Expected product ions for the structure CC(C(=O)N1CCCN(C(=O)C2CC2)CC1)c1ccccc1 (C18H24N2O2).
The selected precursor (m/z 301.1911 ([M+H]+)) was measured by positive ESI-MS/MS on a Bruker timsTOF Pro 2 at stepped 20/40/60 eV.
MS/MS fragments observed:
77.0392/7,101.1081/29,103.0552/7,105.0708/78,126.0925/15,169.1346/100,233.1658/23,301.1919/30
CCS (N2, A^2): 165.7
